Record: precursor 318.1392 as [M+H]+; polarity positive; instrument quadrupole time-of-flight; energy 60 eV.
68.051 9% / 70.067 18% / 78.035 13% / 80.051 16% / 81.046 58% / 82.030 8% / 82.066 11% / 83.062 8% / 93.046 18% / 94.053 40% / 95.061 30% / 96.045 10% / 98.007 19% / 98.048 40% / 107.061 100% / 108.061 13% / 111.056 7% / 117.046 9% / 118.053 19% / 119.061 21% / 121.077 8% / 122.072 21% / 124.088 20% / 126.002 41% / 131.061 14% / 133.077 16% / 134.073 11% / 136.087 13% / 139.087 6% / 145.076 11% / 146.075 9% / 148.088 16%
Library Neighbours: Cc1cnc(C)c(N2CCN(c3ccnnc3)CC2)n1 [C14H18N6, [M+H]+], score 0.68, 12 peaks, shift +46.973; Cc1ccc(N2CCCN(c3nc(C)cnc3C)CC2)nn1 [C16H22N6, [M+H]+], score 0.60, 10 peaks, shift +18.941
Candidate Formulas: C13H24N3O2PS (-2.4 ppm), C15H19N5OS (+2.8 ppm), C11H24FNO6S (+3.4 ppm), C14H21ClFN3O2 (+4.1 ppm), C12H17F2N5O3 (+6.2 ppm); 39 CHNOPSFCl formulas within 10 ppm
Formula: C15H19N5OS
Rdbe: 9
Smiles: CN(Cc1ncccn1)C1CCN(C(=O)Nc2ccsc2)C1
